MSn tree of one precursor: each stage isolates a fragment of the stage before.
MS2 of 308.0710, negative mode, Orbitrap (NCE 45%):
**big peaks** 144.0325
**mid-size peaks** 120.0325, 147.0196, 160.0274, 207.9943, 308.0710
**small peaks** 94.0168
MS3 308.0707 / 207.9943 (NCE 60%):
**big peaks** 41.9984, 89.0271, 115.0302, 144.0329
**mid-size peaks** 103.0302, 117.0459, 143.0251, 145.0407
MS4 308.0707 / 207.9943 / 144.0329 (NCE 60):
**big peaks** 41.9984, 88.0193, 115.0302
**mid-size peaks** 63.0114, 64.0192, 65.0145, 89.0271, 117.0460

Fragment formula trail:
C13H14N3O4S-, minus C5H10NO gives C8H4N2O3S-, minus O2S gives C8H4N2O-
1. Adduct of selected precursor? [M-H]-
2. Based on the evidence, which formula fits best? C13H15N3O4S
3. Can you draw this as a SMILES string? O=c1cnc2cc(S(=O)(=O)N3CCCC(O)C3)ccc2[nH]1
